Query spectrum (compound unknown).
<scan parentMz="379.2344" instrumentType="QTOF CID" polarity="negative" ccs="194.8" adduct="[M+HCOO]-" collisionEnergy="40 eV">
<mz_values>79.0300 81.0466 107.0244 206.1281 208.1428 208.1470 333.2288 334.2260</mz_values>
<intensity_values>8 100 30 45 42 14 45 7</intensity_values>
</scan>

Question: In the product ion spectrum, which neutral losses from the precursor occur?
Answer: CH2O2 (formic acid from the adduct) to 333.2288
Question: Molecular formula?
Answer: C18H30N4O2
Question: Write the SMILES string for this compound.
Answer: CC(NC(=O)c1cnn(CC(=O)NC2CCCCC2)c1)C(C)(C)C
